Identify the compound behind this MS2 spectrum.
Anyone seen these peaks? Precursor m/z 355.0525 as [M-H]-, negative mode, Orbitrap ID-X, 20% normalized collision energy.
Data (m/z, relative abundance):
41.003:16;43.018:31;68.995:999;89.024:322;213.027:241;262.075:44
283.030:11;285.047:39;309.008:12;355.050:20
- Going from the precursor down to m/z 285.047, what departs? C3H2O2
- Which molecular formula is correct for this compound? C13H10F6N2O3
- Unsaturation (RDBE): 7
- What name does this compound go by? ethyl 4-oxo-2,2-bis(trifluoromethyl)-1H-quinazoline-3-carboxylate
- What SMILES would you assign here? CCOC(=O)N1C(=O)c2ccccc2NC1(C(F)(F)F)C(F)(F)F
